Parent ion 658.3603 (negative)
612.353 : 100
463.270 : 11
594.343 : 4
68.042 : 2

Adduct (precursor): [M+HCOO]-. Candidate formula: C36H47N5O4. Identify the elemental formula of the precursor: C37H48N5O6-. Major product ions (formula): 612.353 C36H46N5O4-; 594.343 C36H44N5O3-; 463.270 C27H35N4O3-. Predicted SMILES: CC(C)(C)NC(=O)C1CN(Cc2cccnc2)CCN1CC(O)CC(Cc1ccccc1)C(=O)NC1c2ccccc2CC1O. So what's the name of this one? indinavir. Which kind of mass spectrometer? Orbitrap ID-X. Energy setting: NCE 20%.
